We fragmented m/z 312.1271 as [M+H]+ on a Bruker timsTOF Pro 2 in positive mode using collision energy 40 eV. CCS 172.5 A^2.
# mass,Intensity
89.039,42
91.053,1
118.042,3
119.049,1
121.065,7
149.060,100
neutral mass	311.1191
formula	C15H21NO4S
rdbe	6
groups	amide, methoxy, benzene ring
name	4-[4-(methoxymethyl)benzoyl]-5-methyl-1lambda6,4-thiazepane-1,1-dione
smiles	c1cc(COC)ccc1C(=O)N1CCS(=O)(=O)CCC1C
